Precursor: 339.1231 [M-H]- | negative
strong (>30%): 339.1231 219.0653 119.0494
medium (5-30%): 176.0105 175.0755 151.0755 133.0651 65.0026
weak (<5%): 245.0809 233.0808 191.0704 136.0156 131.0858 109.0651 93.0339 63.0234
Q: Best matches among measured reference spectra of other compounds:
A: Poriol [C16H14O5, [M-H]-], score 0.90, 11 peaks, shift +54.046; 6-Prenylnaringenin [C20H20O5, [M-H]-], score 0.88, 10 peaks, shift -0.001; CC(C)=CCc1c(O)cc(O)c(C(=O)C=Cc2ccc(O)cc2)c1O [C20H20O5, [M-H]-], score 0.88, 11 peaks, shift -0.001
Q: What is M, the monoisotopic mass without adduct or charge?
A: 340.1311
Q: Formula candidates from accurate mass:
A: C8H20F4N6O2S (-0.2 ppm), C20H20O5 (-2.1 ppm), C12H22ClFN4O4 (-2.9 ppm), C21H24S2 (-4.6 ppm), C9H21F4N4O3P (+4.8 ppm); 34 CHNOPSFCl formulas within 5 ppm
Q: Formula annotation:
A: C20H20O5
Q: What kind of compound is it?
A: Phenylpropanoids and polyketides > Flavonoids
Q: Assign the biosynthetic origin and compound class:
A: Shikimates and Phenylpropanoids > Flavonoids
Q: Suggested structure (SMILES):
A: CC(C)=CCc1c(O)cc(O)c2c1OC(c1ccc(O)cc1)CC2=O
Q: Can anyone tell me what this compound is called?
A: 8-Prenylnaringenin
Q: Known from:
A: Humulus lupulus, Sophora tomentosa and 18 more
Q: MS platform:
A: Orbitrap ID-X
Q: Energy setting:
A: stepped or merged NCE 20/45/60
